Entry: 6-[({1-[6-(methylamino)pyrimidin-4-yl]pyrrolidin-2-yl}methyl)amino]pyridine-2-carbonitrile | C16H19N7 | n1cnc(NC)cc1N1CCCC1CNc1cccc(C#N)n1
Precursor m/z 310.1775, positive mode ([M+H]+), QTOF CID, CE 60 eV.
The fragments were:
above 30% of base peak:
81.0449 [C4H5N2+] 103.0298 [C6H3N2+] 109.0643 [C5H7N3+] 135.0672 [C6H7N4+] 137.0827 [C6H9N4+] 149.0829 [C7H9N4+] 163.0988 [C8H11N4+] 191.1296 [C10H15N4+]
Ion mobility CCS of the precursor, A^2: 170.7
